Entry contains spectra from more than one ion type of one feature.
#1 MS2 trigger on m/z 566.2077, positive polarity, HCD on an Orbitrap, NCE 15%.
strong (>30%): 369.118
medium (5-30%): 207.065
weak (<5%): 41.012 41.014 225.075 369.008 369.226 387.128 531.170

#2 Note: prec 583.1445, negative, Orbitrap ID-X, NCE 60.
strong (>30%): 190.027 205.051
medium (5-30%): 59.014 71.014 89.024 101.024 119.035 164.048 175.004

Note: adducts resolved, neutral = 548.1739 from 566.2077 as [M+NH4]+; 548.1751 from 583.1445 as [M+Cl]-.
FORMULA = C23H32O15
FRAGMENTS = from the [M+NH4]+ precursor, 369.118 C17H21O9+; 207.065 C11H11O4+
SMILES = COc1cc(C=CC(=O)OC2C(O)C(CO)OC2(CO)OC2OC(CO)C(O)C(O)C2O)cc(OC)c1O
NAME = Sibiricose A6
